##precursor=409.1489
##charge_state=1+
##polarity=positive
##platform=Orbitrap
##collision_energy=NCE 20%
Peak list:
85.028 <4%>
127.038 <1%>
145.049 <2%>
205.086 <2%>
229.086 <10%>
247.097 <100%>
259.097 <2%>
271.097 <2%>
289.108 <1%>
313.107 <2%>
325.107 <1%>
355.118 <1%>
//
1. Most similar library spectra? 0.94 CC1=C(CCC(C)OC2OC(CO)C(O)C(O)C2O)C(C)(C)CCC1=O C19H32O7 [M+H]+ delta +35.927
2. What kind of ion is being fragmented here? [M+H]+
3. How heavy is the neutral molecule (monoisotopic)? 408.1420
4. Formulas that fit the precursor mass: C20H24O9 (-1.0 ppm), C15H21N8O4P (-1.8 ppm), C16H32Cl2FO4P (+4.2 ppm), C11H24ClF3N8OS (-4.5 ppm); 89 CHNOPSFCl formulas within 5 ppm
5. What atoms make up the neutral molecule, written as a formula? C20H24O9
6. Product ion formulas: 247.097 C14H15O4+, 229.086 C14H13O3+, 85.028 C4H5O2+
7. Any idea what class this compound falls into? Organic oxygen compounds / Organooxygen compounds
8. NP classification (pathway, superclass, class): Polyketides / Naphthalenes
9. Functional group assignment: ketone, phenol, alcohol, methoxy, glycoside, benzene ring
10. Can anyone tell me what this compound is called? Torachrysone 8-O-Glucoside
11. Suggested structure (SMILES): COc1cc(OC2OC(CO)C(O)C(O)C2O)c2c(O)c(C(C)=O)c(C)cc2c1
12. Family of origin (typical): Polygonaceae
